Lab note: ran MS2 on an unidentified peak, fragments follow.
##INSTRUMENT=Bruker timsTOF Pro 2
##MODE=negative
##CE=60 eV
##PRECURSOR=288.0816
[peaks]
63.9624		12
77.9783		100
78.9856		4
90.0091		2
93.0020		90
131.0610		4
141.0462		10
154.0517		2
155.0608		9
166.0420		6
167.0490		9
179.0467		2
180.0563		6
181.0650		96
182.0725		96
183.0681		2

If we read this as [M-H]-, the neutral should be 288.0816 + 1.0073 = 289.0889 Da.
Only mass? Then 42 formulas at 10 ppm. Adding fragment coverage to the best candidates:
C14H15N3O2S +1.3 ppm, 100%
C12H20NO3PS -4.4 ppm, 96%
C8H20ClN3O4S +8.9 ppm, 96%
C7H20N3O5PS +9.5 ppm, 99%
C14H15N3O2S (+1.3 ppm, RDBE 9) gives the best fit to the product ions.
Taking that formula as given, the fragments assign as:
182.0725 C11H8N3-, loss of C3H6O2S
155.0608 C10H7N2-, loss of C4H7NO2S
93.0020 C2H5O2S-, loss of C12H9N3
77.9783 CH2O2S-, loss of C13H12N3
63.9624 O2S-, loss of C14H14N3
Fragment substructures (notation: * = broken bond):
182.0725 *Nc1c(C#N)cnc2c(C)cccc12
155.0608 *Nc1c(*)cnc2c(C)cccc12
93.0020 *CS(C)(=O)=O
77.9783 *S(C)(=O)=O
Match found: C14H15N3O2S / Cc1cccc2c(NCCS(C)(=O)=O)c(C#N)cnc12
